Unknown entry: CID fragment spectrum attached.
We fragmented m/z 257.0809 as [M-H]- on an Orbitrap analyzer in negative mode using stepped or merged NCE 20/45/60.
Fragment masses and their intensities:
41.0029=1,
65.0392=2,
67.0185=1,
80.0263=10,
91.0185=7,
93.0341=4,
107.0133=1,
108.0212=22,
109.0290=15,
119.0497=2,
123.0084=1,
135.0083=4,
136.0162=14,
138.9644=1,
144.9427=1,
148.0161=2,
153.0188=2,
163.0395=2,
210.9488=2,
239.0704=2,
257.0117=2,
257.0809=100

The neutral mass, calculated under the [M-H]- assumption, is 257.0809 + 1.0073 = 258.0882 Da.
Note: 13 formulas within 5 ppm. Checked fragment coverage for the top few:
C9H15N4O3P 0.0 ppm, 91%
C8H11FN6O3 +2.0 ppm, 91%
C15H14O4 -4.0 ppm, 95%
Of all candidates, C15H14O4 explains the product ions best (-4.0 ppm, RDBE 9).
Interpreting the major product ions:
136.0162 C7H4O3-, loss of C8H9O
135.0083 C7H3O3-, loss of C8H10O
109.0290 C6H5O2-, loss of C9H8O2
108.0212 C6H4O2-, loss of C9H9O2
93.0341 C6H5O-, loss of C9H8O3
91.0185 C6H3O-, loss of C9H10O3
80.0263 C5H4O-, loss of C10H9O3
Interpreted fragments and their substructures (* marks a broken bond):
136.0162 *C(=O)c1ccc(O)cc1O
135.0083 *C(=O)c1ccc(O)cc1O
109.0290 *c1ccc(O)cc1O
108.0212 *c1ccc(O)cc1O
The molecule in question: O-Desmethylangolensin (C15H14O4), SMILES CC(C(=O)c1ccc(O)cc1O)c1ccc(O)cc1.
What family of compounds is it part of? Phenylpropanoids and polyketides > Alpha-methyldeoxybenzoin flavonoids
